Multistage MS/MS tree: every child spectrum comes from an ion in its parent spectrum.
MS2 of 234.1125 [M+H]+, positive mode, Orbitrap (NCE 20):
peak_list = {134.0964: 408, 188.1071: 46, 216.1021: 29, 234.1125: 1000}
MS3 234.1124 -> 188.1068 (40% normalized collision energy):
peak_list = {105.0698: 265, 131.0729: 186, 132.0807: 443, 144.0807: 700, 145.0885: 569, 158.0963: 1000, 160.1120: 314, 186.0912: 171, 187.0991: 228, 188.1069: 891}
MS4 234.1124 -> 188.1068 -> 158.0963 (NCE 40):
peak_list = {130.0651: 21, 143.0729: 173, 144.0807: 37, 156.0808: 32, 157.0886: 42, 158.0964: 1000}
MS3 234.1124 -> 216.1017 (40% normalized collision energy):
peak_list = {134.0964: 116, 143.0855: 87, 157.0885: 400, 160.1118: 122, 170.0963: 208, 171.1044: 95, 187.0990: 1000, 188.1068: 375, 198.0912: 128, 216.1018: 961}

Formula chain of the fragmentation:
C13H16NO3+ -(CH2O2)-> C12H14NO+ -(CH2O)-> C11H12N+
C13H16NO3+ -(H2O)-> C13H14NO2+
1. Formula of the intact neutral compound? C13H15NO3
2. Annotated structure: Cc1cccc(N2CC(C(=O)O)CC2=O)c1C
